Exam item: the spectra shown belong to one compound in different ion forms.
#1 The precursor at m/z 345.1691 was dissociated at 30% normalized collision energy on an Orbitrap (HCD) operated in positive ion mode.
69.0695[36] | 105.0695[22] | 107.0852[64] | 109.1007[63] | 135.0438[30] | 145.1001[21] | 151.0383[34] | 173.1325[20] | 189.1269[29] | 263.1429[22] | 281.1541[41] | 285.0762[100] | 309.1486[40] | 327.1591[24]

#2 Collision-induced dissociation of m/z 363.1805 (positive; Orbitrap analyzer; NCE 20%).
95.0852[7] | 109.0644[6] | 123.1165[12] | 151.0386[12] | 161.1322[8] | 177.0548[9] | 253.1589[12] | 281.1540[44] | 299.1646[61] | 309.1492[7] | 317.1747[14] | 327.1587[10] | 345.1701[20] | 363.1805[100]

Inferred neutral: 362.1724 from 345.1691 as [M+H-H2O]+; 362.1732 from 363.1805 as [M+H]+
Q: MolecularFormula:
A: C20H26O6
Q: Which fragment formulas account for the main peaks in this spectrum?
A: from the [M+H]+ precursor, 345.1701 C20H25O5+; 317.1747 C19H25O4+; 299.1646 C19H23O3+; 281.1540 C19H21O2+; 123.1165 C9H15+
Q: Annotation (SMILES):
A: C=C1C(=O)C23C(=O)OC4CCC(C)(C)C5C(O)OCC45C2CCC1C3O
Q: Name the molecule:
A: Enmein, 13-deoxy-19-hydroxy-, (19R)-
